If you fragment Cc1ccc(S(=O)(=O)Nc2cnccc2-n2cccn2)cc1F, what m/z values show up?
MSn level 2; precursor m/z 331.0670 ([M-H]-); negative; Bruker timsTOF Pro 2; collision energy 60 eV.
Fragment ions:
89.041   25
109.047   56 = C7H6F-
125.042   8
131.049   37
132.057   100
157.052   80 = C8H5N4-
173.008   2 = C7H6FO2S-
CCS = 171.1
